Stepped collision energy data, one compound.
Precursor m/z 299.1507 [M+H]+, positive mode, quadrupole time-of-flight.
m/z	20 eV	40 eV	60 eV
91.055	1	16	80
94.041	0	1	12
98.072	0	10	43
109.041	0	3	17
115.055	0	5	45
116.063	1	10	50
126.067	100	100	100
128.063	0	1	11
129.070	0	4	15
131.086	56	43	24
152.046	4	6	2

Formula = C16H18N4O2
Smiles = c1cc(CNC(=O)Nc2nccn(C)c2=O)ccc1C1CC1
